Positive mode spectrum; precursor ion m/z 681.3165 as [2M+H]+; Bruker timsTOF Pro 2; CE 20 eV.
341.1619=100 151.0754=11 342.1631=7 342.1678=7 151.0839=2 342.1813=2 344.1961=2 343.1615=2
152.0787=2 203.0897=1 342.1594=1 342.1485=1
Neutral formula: C18H20N4O3
What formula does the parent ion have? C36H41N8O6+
For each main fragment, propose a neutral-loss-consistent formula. 341.1619 C18H21N4O3+, 151.0754 C9H11O2+
Groups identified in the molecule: amide, methoxy, benzene ring
Tentative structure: CCN(Cc1ccc(OC)c(OC)c1)C(=O)c1ccc2[nH]nnc2c1
